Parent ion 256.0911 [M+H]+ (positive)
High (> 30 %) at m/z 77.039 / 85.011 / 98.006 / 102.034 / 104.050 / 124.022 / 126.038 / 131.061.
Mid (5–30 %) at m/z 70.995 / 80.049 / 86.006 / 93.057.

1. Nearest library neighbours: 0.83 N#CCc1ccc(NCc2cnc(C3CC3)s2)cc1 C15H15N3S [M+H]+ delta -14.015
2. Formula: C14H13N3S
3. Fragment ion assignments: 131.061 C8H7N2+, 126.038 C6H8NS+, 124.022 C6H6NS+, 104.050 C7H6N+, 102.034 C7H4N+, 98.006 C4H4NS+, 86.006 C3H4NS+, 77.039 C6H5+
4. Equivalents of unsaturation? 10
5. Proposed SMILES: N#Cc1ccc(NCc2cnc(C3CC3)s2)cc1
6. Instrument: Bruker timsTOF Pro 2
7. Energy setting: 60 eV
8. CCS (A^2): 166.7
